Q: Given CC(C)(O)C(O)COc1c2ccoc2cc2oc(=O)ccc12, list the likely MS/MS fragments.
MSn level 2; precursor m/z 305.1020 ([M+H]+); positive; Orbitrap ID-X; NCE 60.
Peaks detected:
57.0695 10
59.0488 36
91.0539 17
131.0489 39
147.0437 100
159.0437 24
175.0383 8
203.0338 91
